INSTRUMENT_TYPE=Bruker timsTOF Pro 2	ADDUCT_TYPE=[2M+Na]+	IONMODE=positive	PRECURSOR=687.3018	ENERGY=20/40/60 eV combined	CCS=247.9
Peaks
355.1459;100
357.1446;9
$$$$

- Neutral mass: 332.1558
- Assigned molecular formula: C18H24N2O2S
